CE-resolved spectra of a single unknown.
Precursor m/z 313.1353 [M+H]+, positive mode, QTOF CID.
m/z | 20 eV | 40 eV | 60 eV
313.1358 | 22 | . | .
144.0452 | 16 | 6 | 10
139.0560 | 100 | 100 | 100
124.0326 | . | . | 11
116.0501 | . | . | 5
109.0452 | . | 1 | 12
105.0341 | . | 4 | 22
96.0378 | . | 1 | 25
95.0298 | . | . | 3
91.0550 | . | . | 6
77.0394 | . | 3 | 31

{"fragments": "139.0560 C8H8FO+, 124.0326 C7H5FO+, 109.0452 C7H6F+, 96.0378 C6H5F+", "formula": "C18H17FN2O2", "smiles": "COc1ccc(CN(C)C(=O)c2c[nH]c3ccccc23)cc1F"}
